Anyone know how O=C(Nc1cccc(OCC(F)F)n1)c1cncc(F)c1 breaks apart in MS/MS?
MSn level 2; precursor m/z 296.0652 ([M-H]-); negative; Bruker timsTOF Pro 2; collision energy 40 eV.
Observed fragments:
76.0193/15%
96.0255/100%
133.0413/31%
135.0200/30%
163.0313/45%
208.0521/19%
230.0379/32%
256.0528/14%
Collision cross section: 162.5
